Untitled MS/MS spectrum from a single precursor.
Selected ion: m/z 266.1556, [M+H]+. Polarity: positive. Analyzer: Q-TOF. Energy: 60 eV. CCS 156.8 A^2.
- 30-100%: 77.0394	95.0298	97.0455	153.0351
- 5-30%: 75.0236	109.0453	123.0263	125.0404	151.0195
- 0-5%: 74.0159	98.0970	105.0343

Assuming [M+H]+, what neutral mass results? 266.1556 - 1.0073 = 265.1483 Da.
10 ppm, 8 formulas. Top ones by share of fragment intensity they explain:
C15H20FNO2 +1.9 ppm, 97%
C12H21F2NO3 -2.4 ppm, 76%
C18H19NO +6.3 ppm, 54%
C8H17F2N7O +7.8 ppm, 70%
C15H20FNO2 explains the most fragment signal, so it is taken as the formula (+1.9 ppm, 6 rings plus double bonds).
Candidate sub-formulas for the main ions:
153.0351 C8H6FO2+, loss of C7H15N
151.0195 C8H4FO2+, loss of C7H17N
125.0404 C7H6FO+, loss of C8H15NO
109.0453 C7H6F+, loss of C8H15NO2; fluorobenzyl
97.0455 C6H6F+, loss of C9H15NO2
95.0298 C6H4F+, loss of C9H17NO2
Here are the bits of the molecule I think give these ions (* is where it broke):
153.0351 *Cc1ccc(F)cc1C(=O)O
151.0195 *Cc1ccc(F)cc1C(=O)O
125.0404 *C(=O)c1cc(F)ccc1*
109.0453 *Cc1ccc(F)cc1*
This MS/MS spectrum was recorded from CC1CCN(Cc2ccc(F)cc2C(=O)O)C(C)C1, which has the formula C15H20FNO2.
